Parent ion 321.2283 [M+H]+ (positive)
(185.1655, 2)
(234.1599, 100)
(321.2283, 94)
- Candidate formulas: C17H28N4O2 (-0.6 ppm), C17H36OS2 (+0.8 ppm), C16H32O6 (+3.5 ppm), C10H25FN10O (+4.2 ppm); 7 CHNOPSFCl formulas within 5 ppm
- What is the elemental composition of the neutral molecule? C17H28N4O2
- Ion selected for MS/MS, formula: C17H29N4O2+
- Key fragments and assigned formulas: 234.1599 C13H20N3O+
- Suggested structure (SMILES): C1CCN(Cc2n[nH]c3c2COCC3)C(CN2CCOCC2)C1
- Which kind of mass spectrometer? Orbitrap ID-X
- Which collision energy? NCE 20
